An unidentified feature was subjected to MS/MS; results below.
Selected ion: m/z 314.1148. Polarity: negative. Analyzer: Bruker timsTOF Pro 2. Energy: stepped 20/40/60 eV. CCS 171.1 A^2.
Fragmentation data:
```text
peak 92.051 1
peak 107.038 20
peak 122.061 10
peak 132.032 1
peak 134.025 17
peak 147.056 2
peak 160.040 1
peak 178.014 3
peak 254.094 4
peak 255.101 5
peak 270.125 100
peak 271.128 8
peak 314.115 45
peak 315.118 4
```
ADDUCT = [M-H]-
NEUTRAL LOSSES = CO2 (carbon dioxide) to 270.125
FORMULA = C16H17N3O4
SMILES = COc1cc(NC(=O)C2CC2c2cnn(C)c2)ccc1C(=O)O
